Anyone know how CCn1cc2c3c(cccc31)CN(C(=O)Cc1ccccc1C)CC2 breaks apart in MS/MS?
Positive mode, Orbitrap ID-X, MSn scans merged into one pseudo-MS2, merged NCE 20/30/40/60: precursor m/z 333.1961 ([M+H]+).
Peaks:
big peaks, over 30%: 105.0696 [C8H9+]	144.0807 [C10H10N+]	172.1121 [C12H14N+]	174.1278 [C12H16N+]	184.1121 [C13H14N+]	201.1386 [C13H17N2+]	333.1957 [C22H25N2O+]. mid-size peaks, 5 to 30%: 143.0729 [C10H9N+]	145.0885 [C10H11N+]	146.0963 [C10H12N+]	154.0650 [C11H8N+]	172.0997 [C11H12N2+].
